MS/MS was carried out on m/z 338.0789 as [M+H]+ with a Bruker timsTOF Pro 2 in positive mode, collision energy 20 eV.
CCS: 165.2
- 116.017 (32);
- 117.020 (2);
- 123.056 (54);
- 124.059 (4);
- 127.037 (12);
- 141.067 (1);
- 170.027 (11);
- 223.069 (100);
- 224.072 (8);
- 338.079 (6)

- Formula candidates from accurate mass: C12H14F3N3O3S (+2.5 ppm), C12H17F2N3O2S2 (-4.2 ppm), C15H11N7OS (-8.8 ppm), C10H8FN9O4 (+9.8 ppm); 95 CHNOPSFCl formulas within 10 ppm
- Neutral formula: C12H14F3N3O3S
- Major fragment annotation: 223.069 C8H10F3N2O2+; 123.056 C6H7N2O+; 116.017 C4H6NOS+
- Present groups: thiazole; trifluoromethyl
- Structure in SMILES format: Cc1csc(=O)n1CCc1nc(C(C)OCC(F)(F)F)no1
